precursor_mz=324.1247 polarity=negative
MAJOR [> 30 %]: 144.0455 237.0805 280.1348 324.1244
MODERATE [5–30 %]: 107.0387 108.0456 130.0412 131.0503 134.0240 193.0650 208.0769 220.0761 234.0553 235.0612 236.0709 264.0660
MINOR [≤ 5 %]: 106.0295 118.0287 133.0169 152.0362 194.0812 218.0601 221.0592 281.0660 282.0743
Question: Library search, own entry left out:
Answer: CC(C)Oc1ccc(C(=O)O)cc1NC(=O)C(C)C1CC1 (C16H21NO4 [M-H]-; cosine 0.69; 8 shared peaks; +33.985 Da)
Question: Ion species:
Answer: [M-H]-
Question: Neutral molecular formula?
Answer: C19H19NO4
Question: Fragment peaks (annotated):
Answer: 280.1348 C18H18NO2-, 237.0805 C15H11NO2-, 208.0769 C14H10NO-, 144.0455 C9H6NO-, 134.0240 C7H4NO2-, 131.0503 C9H7O-, 108.0456 C6H6NO-, 107.0387 C6H5NO-
Question: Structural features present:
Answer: carboxylic acid, amide, benzene ring
Question: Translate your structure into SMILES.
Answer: CC(C)Oc1ccc(C(=O)O)cc1NC(=O)C1Cc2ccccc21
Question: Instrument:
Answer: Bruker timsTOF Pro 2
Question: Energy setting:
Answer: 20/40/60 eV combined
Question: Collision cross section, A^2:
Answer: 185.5
